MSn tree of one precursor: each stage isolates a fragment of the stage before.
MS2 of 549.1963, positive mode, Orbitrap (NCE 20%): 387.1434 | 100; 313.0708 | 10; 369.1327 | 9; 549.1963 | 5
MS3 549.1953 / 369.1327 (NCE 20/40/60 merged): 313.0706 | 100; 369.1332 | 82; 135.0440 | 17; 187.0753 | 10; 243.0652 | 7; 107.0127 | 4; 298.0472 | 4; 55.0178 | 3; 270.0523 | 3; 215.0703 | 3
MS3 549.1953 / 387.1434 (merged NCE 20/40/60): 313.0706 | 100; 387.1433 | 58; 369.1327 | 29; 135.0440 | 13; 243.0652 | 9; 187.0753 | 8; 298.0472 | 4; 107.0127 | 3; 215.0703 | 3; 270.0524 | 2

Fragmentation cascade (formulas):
C27H33O12+, minus C6H12O6 gives C21H21O6+
C27H33O12+, minus C6H10O5 gives C21H23O7+
adduct	[M+H]+
formula	C27H32O12
name	Maohuoside A
smiles	COc1ccc(-c2oc3c(CCC(C)(C)O)c(OC4OC(CO)C(O)C(O)C4O)cc(O)c3c(=O)c2O)cc1
